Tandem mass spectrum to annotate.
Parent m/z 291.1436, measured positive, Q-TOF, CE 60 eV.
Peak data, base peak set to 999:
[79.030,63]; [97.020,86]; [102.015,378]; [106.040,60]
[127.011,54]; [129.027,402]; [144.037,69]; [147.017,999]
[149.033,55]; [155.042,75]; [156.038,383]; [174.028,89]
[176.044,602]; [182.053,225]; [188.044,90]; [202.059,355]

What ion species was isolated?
[M+H]+
Which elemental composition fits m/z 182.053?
C8H6F2N3+
Name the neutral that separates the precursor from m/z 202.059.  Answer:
C4H11NO
Anyone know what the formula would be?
C12H17F3N4O
DBE:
5
What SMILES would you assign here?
OCCNC1CCN(c2nccc(C(F)(F)F)n2)CC1
Structure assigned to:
2-({1-[4-(trifluoromethyl)pyrimidin-2-yl]piperidin-4-yl}amino)ethan-1-ol
